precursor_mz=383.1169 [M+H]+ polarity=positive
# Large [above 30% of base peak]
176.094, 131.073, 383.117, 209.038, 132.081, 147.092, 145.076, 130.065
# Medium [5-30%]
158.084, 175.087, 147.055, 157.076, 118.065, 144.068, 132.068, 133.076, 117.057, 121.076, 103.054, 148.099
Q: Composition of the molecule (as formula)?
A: C19H18N4O3S
Q: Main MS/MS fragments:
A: 209.038 C9H9N2O2S+, 176.094 C10H12N2O+, 158.084 C10H10N2+, 147.092 C9H11N2+, 145.076 C9H9N2+, 132.081 C9H10N+, 131.073 C9H9N+, 130.065 C9H8N+
Q: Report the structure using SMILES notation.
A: O=C1CCCc2cc(NS(=O)(=O)c3cnn(-c4ccccc4)c3)ccc2N1
Q: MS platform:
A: Orbitrap ID-X
Q: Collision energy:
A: NCE 20/45/60 merged
